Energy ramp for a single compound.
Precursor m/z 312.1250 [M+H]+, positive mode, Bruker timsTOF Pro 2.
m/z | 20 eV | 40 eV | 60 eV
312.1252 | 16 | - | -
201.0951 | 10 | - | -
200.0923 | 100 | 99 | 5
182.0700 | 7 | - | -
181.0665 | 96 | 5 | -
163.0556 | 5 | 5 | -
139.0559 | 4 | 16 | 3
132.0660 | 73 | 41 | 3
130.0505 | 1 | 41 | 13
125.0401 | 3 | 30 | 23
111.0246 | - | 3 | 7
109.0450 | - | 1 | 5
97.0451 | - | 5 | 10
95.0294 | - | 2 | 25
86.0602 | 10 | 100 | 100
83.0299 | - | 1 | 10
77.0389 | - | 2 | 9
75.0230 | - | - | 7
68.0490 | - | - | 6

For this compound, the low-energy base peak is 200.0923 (C9H14NO4+) and the high-energy base peak is 86.0602 (C4H8NO+).
Q: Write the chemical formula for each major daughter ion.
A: 200.0923 C9H14NO4+; 181.0665 C10H10FO2+; 139.0559 C8H8FO+; 132.0660 C5H10NO3+; 130.0505 C5H8NO3+; 125.0401 C7H6FO+; 97.0451 C6H6F+; 95.0294 C6H4F+
Q: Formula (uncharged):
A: C15H18FNO5
Q: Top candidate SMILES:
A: O=C(O)C1COCCN1C(=O)CCCOc1ccccc1F
